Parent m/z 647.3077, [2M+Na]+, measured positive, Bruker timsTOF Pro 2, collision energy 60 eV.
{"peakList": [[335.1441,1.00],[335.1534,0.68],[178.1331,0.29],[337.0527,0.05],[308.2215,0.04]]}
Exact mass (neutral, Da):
312.1586
Identify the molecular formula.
C17H20N4O2
Which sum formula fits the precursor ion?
C34H40N8NaO4+
Report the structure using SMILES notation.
Cc1ccn2c(=O)c(C(=O)N3C4CCNCC3CC4)cnc2c1
Putative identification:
3-{3,9-diazabicyclo[4.2.1]nonane-9-carbonyl}-8-methyl-4H-pyrido[1,2-a]pyrimidin-4-one
